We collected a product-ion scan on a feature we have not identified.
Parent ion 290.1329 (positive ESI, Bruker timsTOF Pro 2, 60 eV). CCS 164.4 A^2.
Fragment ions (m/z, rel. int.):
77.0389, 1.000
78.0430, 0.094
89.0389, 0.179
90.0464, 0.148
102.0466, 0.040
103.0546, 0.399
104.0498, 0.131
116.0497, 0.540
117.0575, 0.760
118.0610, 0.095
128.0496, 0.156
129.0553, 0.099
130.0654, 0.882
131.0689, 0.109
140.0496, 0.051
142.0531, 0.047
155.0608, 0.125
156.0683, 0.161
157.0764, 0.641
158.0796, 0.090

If [M+H]+ is correct, the neutral compound is 290.1329 - 1.0073 = 289.1256 Da.
Elemental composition C15H19N3OS (+2.6 ppm, RDBE 8), picked from 26 formulas within 10 ppm.
Assigned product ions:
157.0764 C10H9N2+, loss of C5H11NOS
156.0683 C10H8N2+, loss of C5H12NOS
155.0608 C10H7N2+, loss of C5H13NOS
142.0531 C9H6N2+, loss of C6H14NOS
140.0496 C10H6N+, loss of C5H14N2OS
128.0496 C9H6N+, loss of C6H14N2OS
77.0389 C6H5+, loss of C9H15N3OS; phenyl
Fragment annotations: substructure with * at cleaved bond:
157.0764 *Cc1ccn(-c2ccccc2)n1
156.0683 *Cc1ccn(-c2ccccc2)n1
155.0608 *Cc1ccn(-c2ccccc2)n1
142.0531 *c1ccn(-c2ccccc2)n1
Identified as N,N-dimethyl-2-{[(1-phenyl-1H-pyrazol-3-yl)methyl]sulfanyl}propanamide (C15H19N3OS); SMILES: CC(SCc1ccn(-c2ccccc2)n1)C(=O)N(C)C
